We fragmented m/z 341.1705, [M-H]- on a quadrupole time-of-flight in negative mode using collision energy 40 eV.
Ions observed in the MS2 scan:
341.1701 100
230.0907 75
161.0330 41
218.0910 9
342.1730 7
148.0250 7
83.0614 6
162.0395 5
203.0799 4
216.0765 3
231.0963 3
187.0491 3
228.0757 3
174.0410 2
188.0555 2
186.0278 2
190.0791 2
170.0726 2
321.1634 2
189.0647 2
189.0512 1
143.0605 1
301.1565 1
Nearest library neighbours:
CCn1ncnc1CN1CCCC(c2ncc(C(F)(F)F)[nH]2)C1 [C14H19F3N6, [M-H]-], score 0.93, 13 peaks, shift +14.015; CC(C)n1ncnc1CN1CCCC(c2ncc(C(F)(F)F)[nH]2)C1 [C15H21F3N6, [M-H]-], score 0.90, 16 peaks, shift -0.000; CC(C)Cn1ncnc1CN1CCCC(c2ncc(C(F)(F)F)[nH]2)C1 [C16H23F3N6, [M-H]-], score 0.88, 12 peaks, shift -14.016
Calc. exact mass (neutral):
342.1780
Formula:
C15H21F3N6
Give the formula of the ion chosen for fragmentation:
C15H20F3N6-
Compound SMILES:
CCCn1ncnc1CN1CCCC(c2ncc(C(F)(F)F)[nH]2)C1
